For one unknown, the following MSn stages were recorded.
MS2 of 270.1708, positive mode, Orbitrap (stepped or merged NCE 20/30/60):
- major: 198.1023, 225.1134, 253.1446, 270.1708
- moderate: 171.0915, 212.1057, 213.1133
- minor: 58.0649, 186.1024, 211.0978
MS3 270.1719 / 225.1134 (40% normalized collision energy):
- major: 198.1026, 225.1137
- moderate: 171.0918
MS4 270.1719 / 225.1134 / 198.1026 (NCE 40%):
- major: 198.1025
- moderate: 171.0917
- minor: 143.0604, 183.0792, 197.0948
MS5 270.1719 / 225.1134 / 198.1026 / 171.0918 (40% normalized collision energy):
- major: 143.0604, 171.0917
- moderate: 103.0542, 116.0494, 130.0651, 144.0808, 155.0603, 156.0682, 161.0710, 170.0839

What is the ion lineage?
C15H20N5+, minus C2H7N gives C13H13N4+, minus CHN gives C12H12N3+, minus CHN gives C11H11N2+
{"adduct": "[M+H]+", "formula": "C15H19N5", "smiles": "Cc1ccc2nc(NCCCN)c3ncc(C)n3c2c1"}
